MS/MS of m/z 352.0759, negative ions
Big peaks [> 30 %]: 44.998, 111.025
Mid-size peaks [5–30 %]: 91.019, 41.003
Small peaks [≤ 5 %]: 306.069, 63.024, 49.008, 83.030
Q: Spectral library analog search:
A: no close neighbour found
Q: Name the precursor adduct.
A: [M+HCOO]-
Q: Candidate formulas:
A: C16H15ClFNO2 (+0.5 ppm), C8H19ClFN3O4S (+2.7 ppm), C10H10FN9S (+4.3 ppm); 24 CHNOPSFCl formulas within 5 ppm
Q: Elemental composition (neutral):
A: C16H15ClFNO2
Q: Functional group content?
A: amide; benzene ring; aryl fluoride; aryl chloride
Q: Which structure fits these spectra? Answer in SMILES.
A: c1(F)ccc(OCCNC(=O)Cc2ccc(Cl)cc2)cc1
Q: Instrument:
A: Orbitrap ID-X, MSn scans merged into one pseudo-MS2
Q: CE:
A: stepped or merged NCE 15/20/40/60
